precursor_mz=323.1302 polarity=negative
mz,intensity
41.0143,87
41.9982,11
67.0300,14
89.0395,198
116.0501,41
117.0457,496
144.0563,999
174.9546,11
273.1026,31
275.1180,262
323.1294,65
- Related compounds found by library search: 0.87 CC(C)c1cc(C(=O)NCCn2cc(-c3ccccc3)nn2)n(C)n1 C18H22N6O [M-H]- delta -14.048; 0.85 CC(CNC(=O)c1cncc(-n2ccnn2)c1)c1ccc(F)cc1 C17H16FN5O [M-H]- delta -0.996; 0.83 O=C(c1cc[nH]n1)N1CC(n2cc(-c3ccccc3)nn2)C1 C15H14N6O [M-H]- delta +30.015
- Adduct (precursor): [M-H]-
- Candidate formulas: C17H21FO5 (+0.5 ppm), C13H20N6O2S (+1.9 ppm), C18H17FN4O (-3.6 ppm), C12H21F5O4 (+4.6 ppm); 23 CHNOPSFCl formulas within 5 ppm
- Empirical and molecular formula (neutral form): C18H17FN4O
- Major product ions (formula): 144.0563 C8H6N3-, 116.0501 C8H6N-, 89.0395 C7H5-
- Annotation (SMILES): c1ccc(-c2cn(CCNC(=O)c3cccc(C)c3F)nn2)cc1
- Which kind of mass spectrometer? Orbitrap ID-X, MSn scans merged into one pseudo-MS2
- CE: NCE 15/20/40/60 merged
